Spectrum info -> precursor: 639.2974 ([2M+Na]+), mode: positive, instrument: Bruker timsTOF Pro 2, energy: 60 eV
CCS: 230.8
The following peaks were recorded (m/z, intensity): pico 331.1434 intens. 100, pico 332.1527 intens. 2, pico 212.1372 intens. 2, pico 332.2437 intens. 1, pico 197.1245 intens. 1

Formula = C16H21FN2O3
